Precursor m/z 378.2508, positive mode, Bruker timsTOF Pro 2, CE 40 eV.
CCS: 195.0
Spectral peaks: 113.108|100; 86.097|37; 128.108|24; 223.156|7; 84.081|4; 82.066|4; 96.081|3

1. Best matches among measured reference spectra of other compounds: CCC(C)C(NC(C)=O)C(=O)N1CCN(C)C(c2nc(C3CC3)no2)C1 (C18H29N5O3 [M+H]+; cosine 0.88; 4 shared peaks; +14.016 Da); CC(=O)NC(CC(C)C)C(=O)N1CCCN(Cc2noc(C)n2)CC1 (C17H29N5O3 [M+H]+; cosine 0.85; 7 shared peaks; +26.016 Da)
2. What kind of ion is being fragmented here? [M+H]+
3. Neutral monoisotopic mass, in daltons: 377.2427
4. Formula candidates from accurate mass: C19H31N5O3 (+2.2 ppm), C18H36ClN3O3 (-2.6 ppm), C17H33F2N5S (+2.8 ppm), C14H32ClN9O (+4.5 ppm), C13H32N9O2P (+4.9 ppm); 20 CHNOPSFCl formulas within 10 ppm
5. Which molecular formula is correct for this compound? C19H31N5O3
6. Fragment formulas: 223.156 C11H19N4O+; 128.108 C7H14NO+; 113.108 C6H13N2+; 86.097 C5H12N+; 84.081 C5H10N+
7. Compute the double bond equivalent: 7
8. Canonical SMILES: CC(=O)NC(CC(C)C)C(=O)N1CCCN(Cc2noc(C3CC3)n2)CC1
